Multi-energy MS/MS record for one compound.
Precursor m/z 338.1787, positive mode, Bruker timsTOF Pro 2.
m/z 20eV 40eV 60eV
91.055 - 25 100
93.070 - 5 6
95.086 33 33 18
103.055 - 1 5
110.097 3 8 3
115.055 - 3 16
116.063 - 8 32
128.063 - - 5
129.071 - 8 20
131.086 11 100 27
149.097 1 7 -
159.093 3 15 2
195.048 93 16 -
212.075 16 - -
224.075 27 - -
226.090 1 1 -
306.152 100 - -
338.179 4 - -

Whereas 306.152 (C17H24NO2S+) is the most intense fragment under gentle conditions, 91.055 (C7H7+) prevails under harsh ones.
Q: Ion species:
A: [M+H]+
Q: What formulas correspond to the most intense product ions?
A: 306.152 C17H24NO2S+; 224.075 C11H14NO2S+; 212.075 C10H14NO2S+; 195.048 C10H11O2S+; 131.086 C10H11+; 129.071 C10H9+; 116.063 C9H8+; 115.055 C9H7+
Q: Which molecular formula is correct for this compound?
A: C18H27NO3S
Q: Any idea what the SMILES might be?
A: C1CC(CCOC)(CNS(=O)(=O)c2ccc3c(c2)CCCC3)C1
